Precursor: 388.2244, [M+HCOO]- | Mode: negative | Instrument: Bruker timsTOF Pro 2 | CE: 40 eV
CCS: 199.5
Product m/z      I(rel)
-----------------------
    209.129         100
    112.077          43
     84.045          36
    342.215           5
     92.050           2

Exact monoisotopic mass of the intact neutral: 343.2260
Formulas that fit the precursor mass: C20H29N3O2 (+0.6 ppm), C18H34NO3P (-4.2 ppm), C16H25N9 (+8.5 ppm); 20 CHNOPSFCl formulas within 10 ppm
Chemical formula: C20H29N3O2
Precursor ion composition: C21H30N3O4-
Which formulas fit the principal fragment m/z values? 342.215 C20H28N3O2-; 209.129 C11H17N2O2-; 112.077 C6H10NO-; 84.045 C4H6NO-
Neutral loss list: CH2O2 (formic acid from the adduct) to 342.215
Can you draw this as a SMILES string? Cc1cc(C)cc(NCCC(=O)NC2CCN(C(=O)C3CC3)CC2)c1
